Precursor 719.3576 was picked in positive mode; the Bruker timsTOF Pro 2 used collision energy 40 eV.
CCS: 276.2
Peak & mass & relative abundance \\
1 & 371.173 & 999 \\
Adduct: [2M+Na]+
Formula: C22H24N2O2
Precursor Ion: C44H48N4NaO4+
Fragments: 371.173 C22H24N2NaO2+
